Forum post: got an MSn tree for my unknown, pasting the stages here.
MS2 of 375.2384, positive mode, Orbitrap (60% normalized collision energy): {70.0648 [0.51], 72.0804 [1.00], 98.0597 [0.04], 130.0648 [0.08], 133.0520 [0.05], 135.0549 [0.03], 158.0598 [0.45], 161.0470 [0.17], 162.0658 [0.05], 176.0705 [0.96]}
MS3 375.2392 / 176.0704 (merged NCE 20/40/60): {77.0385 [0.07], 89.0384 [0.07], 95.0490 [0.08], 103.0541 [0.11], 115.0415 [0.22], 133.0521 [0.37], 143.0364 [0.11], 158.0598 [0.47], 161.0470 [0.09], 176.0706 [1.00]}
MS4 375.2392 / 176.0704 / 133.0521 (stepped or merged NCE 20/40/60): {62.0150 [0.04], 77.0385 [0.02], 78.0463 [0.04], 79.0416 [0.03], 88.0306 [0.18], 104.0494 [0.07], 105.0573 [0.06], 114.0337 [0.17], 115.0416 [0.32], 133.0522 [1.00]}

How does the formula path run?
C20H31N4O3+, minus C10H21N3O gives C10H10NO2+, minus C2H3O gives C8H7NO+
1. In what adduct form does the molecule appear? [M+H]+
2. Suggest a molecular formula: C20H30N4O3
3. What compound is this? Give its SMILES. CNC(=O)C1CCCN1C(=O)NCC(c1cccc(OC)c1)N1CCCC1
